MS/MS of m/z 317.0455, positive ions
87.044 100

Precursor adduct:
[M+H]+
What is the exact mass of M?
316.0381
Neutral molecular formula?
C13H14Cl2N2O3
Annotate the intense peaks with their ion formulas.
87.044 C4H7O2+
Anyone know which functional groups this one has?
amide, benzene ring, aryl chloride
Suggested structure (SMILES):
CC1(CC(=O)NN=Cc2c(Cl)cccc2Cl)OCCO1
Compound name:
N'-(2,6-dichlorobenzylidene)-2-(2-methyl-1,3-dioxolan-2-yl)acetohydrazide
Instrument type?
Orbitrap ID-X
CE:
NCE 20
